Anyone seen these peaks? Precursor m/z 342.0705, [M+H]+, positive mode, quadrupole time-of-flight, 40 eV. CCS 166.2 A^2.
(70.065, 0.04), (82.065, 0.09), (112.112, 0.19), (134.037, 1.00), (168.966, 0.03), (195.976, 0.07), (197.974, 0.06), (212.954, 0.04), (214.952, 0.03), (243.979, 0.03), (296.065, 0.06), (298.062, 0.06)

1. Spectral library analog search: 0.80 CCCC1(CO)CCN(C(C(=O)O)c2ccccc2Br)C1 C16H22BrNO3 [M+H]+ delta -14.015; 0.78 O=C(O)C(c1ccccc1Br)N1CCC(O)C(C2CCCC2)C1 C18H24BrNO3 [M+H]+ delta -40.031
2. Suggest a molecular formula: C15H20BrNO3
3. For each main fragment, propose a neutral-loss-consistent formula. 134.037 C8H6O2+, 112.112 C7H14N+, 82.065 C5H8N+
4. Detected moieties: carboxylic acid; alcohol; tertiary amine; benzene ring; piperidine; aryl bromide
5. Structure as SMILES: C(=O)(O)C(c1ccccc1Br)N1CCC(O)(CC)CC1
6. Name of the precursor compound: 2-(2-bromophenyl)-2-(4-ethyl-4-hydroxypiperidin-1-yl)acetic acid
